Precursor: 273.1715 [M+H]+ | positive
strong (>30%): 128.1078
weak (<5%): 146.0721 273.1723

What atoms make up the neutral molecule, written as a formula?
C15H20N4O
Exercise: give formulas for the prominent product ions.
146.0721 C8H8N3+; 128.1078 C7H14NO+
Predicted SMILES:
OCC1CCCCN1Cc1nncn1-c1ccccc1
Exam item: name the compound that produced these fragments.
[(2R)-1-[(4-phenyl-4H-1,2,4-triazol-3-yl)methyl]piperidin-2-yl]methanol
MS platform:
Bruker timsTOF Pro 2
CE:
20 eV
Collision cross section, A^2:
163.4
